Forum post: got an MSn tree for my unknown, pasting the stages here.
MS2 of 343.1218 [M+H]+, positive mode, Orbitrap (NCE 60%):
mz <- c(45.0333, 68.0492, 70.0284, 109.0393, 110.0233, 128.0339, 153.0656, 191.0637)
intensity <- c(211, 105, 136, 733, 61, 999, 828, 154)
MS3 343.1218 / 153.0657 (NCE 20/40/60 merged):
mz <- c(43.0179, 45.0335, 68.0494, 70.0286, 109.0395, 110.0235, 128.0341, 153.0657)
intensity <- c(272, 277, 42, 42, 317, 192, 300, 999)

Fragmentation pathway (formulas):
C17H19N4O2S+, minus C10H10N2S gives C7H9N2O2+
1. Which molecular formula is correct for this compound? C17H18N4O2S
2. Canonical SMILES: Cc1cc(C(=O)NCCn2nc(-c3cccs3)cc2C2CC2)no1
